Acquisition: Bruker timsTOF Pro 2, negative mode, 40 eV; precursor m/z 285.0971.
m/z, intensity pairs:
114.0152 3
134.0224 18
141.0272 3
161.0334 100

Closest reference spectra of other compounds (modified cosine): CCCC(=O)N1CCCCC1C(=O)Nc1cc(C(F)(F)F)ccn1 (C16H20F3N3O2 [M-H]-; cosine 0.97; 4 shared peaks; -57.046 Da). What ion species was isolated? [M-H]-. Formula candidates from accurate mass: C8H19ClN4O5 (-0.1 ppm), C12H13F3N4O (+0.8 ppm), C11H24Cl2N2S (+2.3 ppm), C9H22N2O4S2 (+8.0 ppm); 32 CHNOPSFCl formulas within 10 ppm. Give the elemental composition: C12H13F3N4O. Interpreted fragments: 161.0334 C6H4F3N2-, 141.0272 C6H3F2N2-. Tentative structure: CC(C)(C#N)CNC(=O)Nc1cc(C(F)(F)F)ccn1.
